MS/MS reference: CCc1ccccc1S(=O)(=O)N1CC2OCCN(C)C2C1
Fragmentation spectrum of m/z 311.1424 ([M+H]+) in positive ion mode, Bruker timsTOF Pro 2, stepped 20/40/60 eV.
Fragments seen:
m/z 82.066 [16]; 84.045 [4]; 100.076 [18]; 105.070 [8]; 112.076 [38]; 114.092 [6]; 141.103 [17]; 311.143 [100]
